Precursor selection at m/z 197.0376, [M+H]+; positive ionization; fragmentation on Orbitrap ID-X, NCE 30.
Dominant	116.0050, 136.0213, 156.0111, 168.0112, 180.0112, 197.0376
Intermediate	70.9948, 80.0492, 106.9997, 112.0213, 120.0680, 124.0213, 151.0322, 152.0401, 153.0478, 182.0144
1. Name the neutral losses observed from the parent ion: CH3 (a methyl radical) to 182.0144; H3N (ammonia) to 180.0112; CO2 (carbon dioxide) to 153.0478; CH2O2 (formic acid (or H2O + CO)) to 151.0322
2. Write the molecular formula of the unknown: C8H8N2O2S
3. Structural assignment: Cc1nn(C)c2sc(C(=O)O)cc12
